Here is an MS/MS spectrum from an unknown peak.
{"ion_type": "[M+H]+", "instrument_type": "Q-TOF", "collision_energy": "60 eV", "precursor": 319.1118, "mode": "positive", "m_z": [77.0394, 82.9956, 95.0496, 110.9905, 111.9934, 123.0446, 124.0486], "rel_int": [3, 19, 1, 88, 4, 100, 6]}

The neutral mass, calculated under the [M+H]+ assumption, is 319.1118 - 1.0073 = 318.1045 Da.
66 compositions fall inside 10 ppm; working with C16H18N2O3S (+2.2 ppm; RDBE 9).
Candidate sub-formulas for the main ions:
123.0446 C7H7O2+, loss of C9H12N2OS
110.9905 C5H3OS+, loss of C11H16N2O2
82.9956 C4H3S+, loss of C12H16N2O3
Rough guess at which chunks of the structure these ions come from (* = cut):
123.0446 *C(=O)c1oc(C)cc1C
110.9905 *C(=O)c1ccsc1
82.9956 *c1ccsc1
Verdict: c1c(C)oc(C(=O)N2CCN(C(=O)c3ccsc3)CC2)c1C (formula C16H18N2O3S).
